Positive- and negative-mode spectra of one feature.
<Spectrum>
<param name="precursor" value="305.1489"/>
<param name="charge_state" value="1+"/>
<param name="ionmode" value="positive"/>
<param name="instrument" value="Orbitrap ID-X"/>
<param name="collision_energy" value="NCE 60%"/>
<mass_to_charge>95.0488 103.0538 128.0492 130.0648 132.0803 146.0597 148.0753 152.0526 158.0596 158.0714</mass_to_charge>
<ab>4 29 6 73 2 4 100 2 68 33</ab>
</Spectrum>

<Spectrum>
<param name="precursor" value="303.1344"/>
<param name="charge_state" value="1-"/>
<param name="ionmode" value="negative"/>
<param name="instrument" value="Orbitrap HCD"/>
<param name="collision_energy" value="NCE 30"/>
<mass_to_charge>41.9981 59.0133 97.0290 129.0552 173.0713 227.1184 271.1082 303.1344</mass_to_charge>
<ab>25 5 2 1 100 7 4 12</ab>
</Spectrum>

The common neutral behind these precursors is 304.1416 from 305.1489 as [M+H]+, 304.1417 from 303.1344 as [M-H]-.
Formula: C16H20N2O4
Fragments: from the [M-H]- precursor, 271.1082 C15H15N2O3-; 227.1184 C14H15N2O-; 173.0713 C10H9N2O-; 59.0133 C2H3O2-; 41.9981 CNO-
Smiles: COCC(C)(CC(=O)O)NC(=O)c1cccc2c1ccn2C
